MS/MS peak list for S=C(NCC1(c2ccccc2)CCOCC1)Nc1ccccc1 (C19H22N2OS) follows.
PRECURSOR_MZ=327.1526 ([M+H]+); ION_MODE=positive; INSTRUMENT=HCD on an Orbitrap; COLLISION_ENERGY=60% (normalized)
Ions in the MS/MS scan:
67.0538 4 C5H7+
83.0487 2 C5H7O+
91.0538 89 C7H7+
94.0647 27 C6H8N+
95.0487 10 C6H7O+
105.0442 4
105.0694 5 C8H9+
109.0101 7
115.0538 9 C9H7+
117.0694 7 C9H9+
128.0616 9 C10H8+
129.0694 100 C10H9+
131.0850 19 C10H11+
136.0211 49 C7H6NS+
142.0772 18 C11H10+
145.1008 4 C11H13+
153.0476 2 C7H9N2S+
157.1007 6 C12H13+
